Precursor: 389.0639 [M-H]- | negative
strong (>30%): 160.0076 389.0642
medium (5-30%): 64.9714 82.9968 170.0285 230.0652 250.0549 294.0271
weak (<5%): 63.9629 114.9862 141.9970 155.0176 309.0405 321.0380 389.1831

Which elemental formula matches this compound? C18H18N2O4S2. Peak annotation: 294.0271 C13H12NO3S2-, 250.0549 C12H12NO3S-, 230.0652 C13H12NOS-, 160.0076 C5H6NO3S-, 82.9968 C4H3S-. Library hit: 5-{[(furan-2-yl)methyl]sulfamoyl}-2-methyl-N-[(thiophen-2-yl)methyl]benzamide. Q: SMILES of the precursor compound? Cc1ccc(S(=O)(=O)NCc2ccco2)cc1C(=O)NCc1cccs1. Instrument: Bruker timsTOF Pro 2. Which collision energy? stepped 20/40/60 eV. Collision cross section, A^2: 190.3.
